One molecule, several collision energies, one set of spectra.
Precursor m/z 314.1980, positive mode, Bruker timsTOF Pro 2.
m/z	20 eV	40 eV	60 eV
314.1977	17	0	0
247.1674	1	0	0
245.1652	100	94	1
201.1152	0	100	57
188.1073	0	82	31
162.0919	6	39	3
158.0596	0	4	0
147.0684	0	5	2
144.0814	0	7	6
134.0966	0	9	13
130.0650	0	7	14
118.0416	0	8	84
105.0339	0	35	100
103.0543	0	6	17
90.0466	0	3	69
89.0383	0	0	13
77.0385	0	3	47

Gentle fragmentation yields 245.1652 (C15H21N2O+) as the main ion, while stronger fragmentation makes 105.0339 (C7H5O+) the main ion.
{"adduct": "[M+H]+", "formula": "C17H23N5O", "smiles": "CN(C)Cc1ccc(C(=O)N2CCCC2Cn2ccnn2)cc1"}
